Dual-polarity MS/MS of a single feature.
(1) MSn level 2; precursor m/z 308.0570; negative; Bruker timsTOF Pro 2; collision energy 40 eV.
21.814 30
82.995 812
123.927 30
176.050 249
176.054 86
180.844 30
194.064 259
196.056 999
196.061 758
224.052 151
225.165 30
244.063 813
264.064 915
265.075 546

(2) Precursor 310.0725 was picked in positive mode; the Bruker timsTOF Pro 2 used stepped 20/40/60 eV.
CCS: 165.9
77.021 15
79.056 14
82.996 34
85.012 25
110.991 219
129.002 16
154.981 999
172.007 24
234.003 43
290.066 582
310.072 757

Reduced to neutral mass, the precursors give 309.0643 from 308.0570 as [M-H]-; 309.0652 from 310.0725 as [M+H]+.
FORMULA: C12H14F3NO3S
FRAGMENTS: from the [M+H]+ precursor, 290.066 C12H14F2NO3S+; 234.003 C8H6F2NO3S+; 154.981 C6H3O3S+
SMILES: CCC(C)C(NC(=O)c1ccc(C(=O)O)s1)C(F)(F)F
